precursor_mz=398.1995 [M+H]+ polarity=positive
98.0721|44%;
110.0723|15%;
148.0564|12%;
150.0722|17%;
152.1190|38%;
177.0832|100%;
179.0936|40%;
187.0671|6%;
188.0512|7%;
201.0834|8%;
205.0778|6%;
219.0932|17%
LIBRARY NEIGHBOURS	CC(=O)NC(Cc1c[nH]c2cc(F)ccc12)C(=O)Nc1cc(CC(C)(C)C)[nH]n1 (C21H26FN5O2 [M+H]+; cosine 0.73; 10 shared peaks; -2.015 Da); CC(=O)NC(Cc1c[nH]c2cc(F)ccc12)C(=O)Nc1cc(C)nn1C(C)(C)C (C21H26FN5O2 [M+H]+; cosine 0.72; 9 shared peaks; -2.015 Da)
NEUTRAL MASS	397.1914
FORMULA	C21H24FN5O2
FRAGMENTS	219.0932 C12H12FN2O+; 177.0832 C10H10FN2+; 98.0721 C4H8N3+
SMILES	CC(=O)NC(Cc1c[nH]c2cc(F)ccc12)C(=O)Nc1c(C)cnn1CC1CC1
NAME	N-[1-(cyclopropylmethyl)-4-methyl-1H-pyrazol-5-yl]-2-acetamido-3-(6-fluoro-1H-indol-3-yl)propanamide
INSTRUMENT	Bruker timsTOF Pro 2
COLLISION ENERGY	40 eV
CCS	192.6
